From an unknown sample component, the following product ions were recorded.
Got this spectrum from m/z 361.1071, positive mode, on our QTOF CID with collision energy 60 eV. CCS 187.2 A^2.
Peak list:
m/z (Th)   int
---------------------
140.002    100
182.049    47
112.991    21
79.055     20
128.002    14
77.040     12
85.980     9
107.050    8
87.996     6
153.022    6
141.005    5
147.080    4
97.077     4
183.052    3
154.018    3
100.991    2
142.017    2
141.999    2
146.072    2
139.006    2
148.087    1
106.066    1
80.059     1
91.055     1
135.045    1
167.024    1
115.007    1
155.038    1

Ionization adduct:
[M+H]+
Which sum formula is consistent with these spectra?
C17H17ClN4O3
Structure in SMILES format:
O=C(NC(C(=O)O)c1ccccc1)c1nc(N2CCCC2)ncc1Cl
